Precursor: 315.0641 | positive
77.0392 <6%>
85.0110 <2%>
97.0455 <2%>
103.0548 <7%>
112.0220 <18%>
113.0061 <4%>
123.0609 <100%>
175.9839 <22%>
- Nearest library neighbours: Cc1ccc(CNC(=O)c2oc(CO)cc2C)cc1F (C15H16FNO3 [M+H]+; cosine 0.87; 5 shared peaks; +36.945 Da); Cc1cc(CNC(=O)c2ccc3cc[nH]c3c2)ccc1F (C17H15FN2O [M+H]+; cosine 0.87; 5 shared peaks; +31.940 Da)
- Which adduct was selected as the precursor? [M+H]+
- Molecular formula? C13H15FN2O2S2
- Major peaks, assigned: 175.9839 C5H6NO2S2+; 123.0609 C8H8F+; 112.0220 C5H6NS+
- Which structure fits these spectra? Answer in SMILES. Cc1cc(CNCc2ccc(S(N)(=O)=O)s2)ccc1F
- Instrument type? Bruker timsTOF Pro 2
- CE: 20/40/60 eV combined
- Collision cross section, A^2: 176.8
